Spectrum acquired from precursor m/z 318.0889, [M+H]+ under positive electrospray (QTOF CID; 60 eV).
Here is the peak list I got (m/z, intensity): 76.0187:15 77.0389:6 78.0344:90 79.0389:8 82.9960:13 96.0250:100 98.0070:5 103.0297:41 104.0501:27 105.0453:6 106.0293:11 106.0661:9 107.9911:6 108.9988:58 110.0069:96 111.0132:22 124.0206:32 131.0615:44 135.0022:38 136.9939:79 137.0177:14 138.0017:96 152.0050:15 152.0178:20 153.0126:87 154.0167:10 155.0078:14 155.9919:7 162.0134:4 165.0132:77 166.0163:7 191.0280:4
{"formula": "C13H14F3N3OS", "smiles": "CC(C#N)CN(CC)C(=O)c1cccnc1SC(F)(F)F"}
